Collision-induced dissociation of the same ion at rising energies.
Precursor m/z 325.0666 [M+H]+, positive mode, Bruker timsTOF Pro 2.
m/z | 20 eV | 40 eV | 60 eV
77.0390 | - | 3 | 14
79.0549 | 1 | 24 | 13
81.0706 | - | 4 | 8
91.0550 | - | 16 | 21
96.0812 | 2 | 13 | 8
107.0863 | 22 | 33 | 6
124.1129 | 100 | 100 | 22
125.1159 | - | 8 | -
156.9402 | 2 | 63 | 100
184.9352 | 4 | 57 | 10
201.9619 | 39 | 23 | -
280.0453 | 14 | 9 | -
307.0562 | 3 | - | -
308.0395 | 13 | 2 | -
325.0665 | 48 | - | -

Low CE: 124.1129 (C8H14N+) most intense. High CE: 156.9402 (C4H2BrN2+) most intense.
Question: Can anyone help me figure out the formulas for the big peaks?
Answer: 308.0395 C13H15BrN3O+, 280.0453 C12H15BrN3+, 201.9619 C5H5BrN3O+, 184.9352 C5H2BrN2O+, 156.9402 C4H2BrN2+, 124.1129 C8H14N+, 107.0863 C8H11+, 96.0812 C6H10N+
Question: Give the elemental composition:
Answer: C13H17BrN4O
Question: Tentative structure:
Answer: c1(Br)cnc(C(=O)NC2CCC3(CC2)CC3N)nc1
